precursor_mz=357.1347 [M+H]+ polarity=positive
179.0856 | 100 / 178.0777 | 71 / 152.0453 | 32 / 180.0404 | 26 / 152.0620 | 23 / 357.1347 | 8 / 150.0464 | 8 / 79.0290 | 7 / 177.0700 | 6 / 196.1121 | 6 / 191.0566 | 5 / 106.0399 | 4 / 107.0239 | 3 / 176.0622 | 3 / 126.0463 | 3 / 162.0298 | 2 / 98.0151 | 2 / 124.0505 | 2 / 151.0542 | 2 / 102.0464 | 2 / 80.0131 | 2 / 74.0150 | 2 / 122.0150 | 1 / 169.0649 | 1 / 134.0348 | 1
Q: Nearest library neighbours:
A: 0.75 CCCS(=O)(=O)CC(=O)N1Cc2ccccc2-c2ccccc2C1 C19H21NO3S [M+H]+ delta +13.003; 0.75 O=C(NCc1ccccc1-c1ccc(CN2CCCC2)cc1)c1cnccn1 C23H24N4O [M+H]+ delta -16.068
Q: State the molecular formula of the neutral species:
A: C21H16N4O2
Q: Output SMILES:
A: O=C(c1ccc2[nH]c(=O)[nH]c2n1)N1Cc2ccccc2-c2ccccc2C1
Q: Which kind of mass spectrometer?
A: Orbitrap ID-X, MSn scans merged into one pseudo-MS2
Q: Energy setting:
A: NCE 20/30/40/60 merged
